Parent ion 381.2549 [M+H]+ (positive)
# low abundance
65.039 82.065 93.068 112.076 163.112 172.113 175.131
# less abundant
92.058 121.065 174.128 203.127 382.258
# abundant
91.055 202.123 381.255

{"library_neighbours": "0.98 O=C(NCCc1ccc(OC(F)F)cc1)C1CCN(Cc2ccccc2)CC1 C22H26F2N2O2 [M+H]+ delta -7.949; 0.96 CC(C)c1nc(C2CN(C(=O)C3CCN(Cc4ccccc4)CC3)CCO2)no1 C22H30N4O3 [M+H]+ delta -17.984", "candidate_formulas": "C24H32N2O2 (+3.3 ppm), C19H38FO4P (-4.1 ppm), C17H29FN8O (+7.3 ppm), C18H37ClN2O4 (+9.0 ppm); 33 CHNOPSFCl formulas within 10 ppm", "formula": "C24H32N2O2", "fragments": "202.123 C13H16NO+, 174.128 C12H16N+, 121.065 C8H9O+, 91.055 C7H7+, 82.065 C5H8N+", "groups": "amide, tertiary amine, benzene ring, piperidine", "smiles": "CC(C)Oc1ccc(CCNC(=O)C2CCN(Cc3ccccc3)CC2)cc1", "instrument": "Bruker timsTOF Pro 2", "collision_energy": "stepped 20/40/60 eV", "ccs": "193.6"}
